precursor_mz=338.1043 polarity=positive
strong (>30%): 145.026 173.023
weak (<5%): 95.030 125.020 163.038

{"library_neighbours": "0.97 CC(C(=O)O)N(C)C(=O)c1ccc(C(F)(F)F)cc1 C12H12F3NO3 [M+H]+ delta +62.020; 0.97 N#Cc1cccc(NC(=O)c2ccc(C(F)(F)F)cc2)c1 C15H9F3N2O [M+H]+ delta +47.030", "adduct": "[M+H]+", "neutral_mass": "337.0959", "candidate_formulas": "C14H16ClF4N3 (+0.4 ppm), C20H11N5O (+2.0 ppm), C14H18F3NO3S (+3.2 ppm), C10H18F3NO8 (-4.2 ppm), C11H19N3O7S (+7.9 ppm); 75 CHNOPSFCl formulas within 10 ppm", "formula": "C14H18F3NO3S", "smiles": "CC(C)(C)S(=O)(=O)CCNC(=O)c1cccc(C(F)(F)F)c1", "instrument": "Bruker timsTOF Pro 2", "collision_energy": "60 eV", "ccs": "175.2"}
